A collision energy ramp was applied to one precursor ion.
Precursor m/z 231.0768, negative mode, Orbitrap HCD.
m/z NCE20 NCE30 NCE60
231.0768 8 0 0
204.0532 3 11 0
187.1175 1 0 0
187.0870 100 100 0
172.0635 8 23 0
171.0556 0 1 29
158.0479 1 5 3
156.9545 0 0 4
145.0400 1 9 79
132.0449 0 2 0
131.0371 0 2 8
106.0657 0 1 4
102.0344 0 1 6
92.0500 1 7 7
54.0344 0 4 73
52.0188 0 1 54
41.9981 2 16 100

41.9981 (CNO-) becomes the base peak at high energy, while 187.0870 (C11H11N2O-) holds that role at low energy.
ADDUCT	[M-H]-
FRAGMENTS	187.0870 C11H11N2O-, 172.0635 C10H8N2O-, 171.0556 C10H7N2O-, 145.0400 C8H5N2O-, 41.9981 CNO-
FORMULA	C12H12N2O3
SMILES	Cn1c(CCC(=O)O)nc(=O)c2ccccc21
